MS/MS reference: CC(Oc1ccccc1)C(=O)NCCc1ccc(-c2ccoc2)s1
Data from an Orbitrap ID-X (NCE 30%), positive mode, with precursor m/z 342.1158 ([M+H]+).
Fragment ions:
93.070 3 | 115.054 3 | 121.065 59 | 149.042 8 | 163.021 2 | 176.029 3 | 177.037 100 | 191.052 10 | 192.048 2 | 203.052 6 |
220.080 3
